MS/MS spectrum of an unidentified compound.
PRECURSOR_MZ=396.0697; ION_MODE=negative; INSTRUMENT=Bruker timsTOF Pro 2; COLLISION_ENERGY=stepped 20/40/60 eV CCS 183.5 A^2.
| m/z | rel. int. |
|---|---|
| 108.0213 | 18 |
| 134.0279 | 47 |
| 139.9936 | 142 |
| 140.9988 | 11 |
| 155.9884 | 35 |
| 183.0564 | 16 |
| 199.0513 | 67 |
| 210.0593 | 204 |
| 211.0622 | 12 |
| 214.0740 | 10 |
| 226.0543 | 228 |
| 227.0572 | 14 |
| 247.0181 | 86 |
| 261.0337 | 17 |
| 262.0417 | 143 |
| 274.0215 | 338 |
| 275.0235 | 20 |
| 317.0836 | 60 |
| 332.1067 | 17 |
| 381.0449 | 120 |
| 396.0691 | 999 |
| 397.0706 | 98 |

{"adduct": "[M-H]-", "neutral_losses": "CH3 (a methyl radical) to 381.0449", "formula": "C16H19N3O5S2", "smiles": "c1cc(S(=O)(=O)Nc2ccc(OC)nc2)ccc1S(=O)(=O)N1CCCC1", "name": "N-(6-methoxypyridin-3-yl)-4-(pyrrolidine-1-sulfonyl)benzene-1-sulfonamide"}
